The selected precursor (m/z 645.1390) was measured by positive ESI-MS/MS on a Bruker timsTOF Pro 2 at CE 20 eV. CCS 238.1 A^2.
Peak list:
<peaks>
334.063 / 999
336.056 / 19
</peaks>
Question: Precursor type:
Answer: [2M+Na]+
Question: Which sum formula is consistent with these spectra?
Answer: C13H14FN3O3S
